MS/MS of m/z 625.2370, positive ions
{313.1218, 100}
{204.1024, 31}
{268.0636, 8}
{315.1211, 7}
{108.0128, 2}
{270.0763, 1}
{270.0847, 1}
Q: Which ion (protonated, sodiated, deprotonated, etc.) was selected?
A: [2M+H]+
Q: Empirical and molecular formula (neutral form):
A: C14H20N2O4S
Q: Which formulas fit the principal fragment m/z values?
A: 313.1218 C14H21N2O4S+; 268.0636 C12H14NO4S+; 204.1024 C12H14NO2+
Q: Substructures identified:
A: amide, alcohol, sulfonamide, benzene ring
Q: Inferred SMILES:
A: c1cc(C(C)C(=O)N2CC(O)C2)ccc1S(=O)(=O)N(C)C
Q: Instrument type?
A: Bruker timsTOF Pro 2
Q: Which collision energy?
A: 20/40/60 eV combined
Q: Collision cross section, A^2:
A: 236.7
